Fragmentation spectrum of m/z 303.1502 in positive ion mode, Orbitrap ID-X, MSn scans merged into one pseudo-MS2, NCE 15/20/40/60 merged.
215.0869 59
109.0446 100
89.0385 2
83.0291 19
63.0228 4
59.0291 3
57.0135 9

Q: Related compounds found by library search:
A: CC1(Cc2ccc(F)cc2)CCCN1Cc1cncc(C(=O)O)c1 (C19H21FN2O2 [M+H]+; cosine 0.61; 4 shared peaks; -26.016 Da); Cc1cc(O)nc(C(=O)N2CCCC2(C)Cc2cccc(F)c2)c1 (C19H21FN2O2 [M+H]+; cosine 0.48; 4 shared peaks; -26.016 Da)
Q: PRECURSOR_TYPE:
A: [M+H]+
Q: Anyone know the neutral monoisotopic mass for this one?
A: 302.1431
Q: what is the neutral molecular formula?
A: C17H19FN2O2
Q: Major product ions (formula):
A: 215.0869 C14H12FO+; 109.0446 C7H6F+; 63.0228 C5H3+
Q: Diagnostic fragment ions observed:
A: 109.0446 = fluorobenzyl
Q: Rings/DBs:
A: 9
Q: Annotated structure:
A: CC(NCc1ccc(OCc2cccc(F)c2)cc1)C(N)=O
Q: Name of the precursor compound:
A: Safinamide
